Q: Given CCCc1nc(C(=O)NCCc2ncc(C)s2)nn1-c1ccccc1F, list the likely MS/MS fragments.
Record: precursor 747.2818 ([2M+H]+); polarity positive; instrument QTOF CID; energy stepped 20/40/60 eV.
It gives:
126.034[762] 126.039[993] 250.123[590] 374.145[1000]
CCS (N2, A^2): 252.1
